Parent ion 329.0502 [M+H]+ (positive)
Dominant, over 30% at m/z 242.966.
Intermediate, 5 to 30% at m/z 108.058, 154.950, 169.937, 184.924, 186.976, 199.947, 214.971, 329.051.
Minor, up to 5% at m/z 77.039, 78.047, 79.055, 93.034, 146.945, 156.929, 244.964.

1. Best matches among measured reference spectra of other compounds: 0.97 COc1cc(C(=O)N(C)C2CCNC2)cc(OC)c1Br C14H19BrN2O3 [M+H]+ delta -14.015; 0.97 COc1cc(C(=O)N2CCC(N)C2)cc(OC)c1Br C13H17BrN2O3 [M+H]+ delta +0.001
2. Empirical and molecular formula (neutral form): C13H17BrN2O3
3. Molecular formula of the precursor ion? C13H18BrN2O3+
4. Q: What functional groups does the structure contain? amide; methoxy; secondary amine; benzene ring; piperazine; aryl bromide
5. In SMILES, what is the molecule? COc1cc(C(=O)N2CCNCC2)cc(OC)c1Br
6. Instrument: Bruker timsTOF Pro 2
7. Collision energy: stepped 20/40/60 eV
8. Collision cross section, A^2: 169.1
